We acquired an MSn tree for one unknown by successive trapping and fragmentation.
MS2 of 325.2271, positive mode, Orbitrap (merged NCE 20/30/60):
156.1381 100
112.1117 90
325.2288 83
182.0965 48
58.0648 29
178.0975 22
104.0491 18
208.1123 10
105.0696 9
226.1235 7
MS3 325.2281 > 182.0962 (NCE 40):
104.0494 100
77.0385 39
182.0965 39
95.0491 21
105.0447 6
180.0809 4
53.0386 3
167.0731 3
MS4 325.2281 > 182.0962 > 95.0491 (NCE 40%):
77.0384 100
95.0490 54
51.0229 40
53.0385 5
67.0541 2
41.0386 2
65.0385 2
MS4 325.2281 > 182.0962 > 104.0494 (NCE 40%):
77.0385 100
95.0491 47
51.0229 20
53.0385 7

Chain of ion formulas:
C21H29N2O+ -(C8H17NO)-> C13H12N+ -(C6H6)-> C7H6N+
1. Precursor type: [M+H]+
2. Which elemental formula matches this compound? C21H28N2O
3. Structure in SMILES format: OC(CN1CCCCCC1)CN(c1ccccc1)c1ccccc1
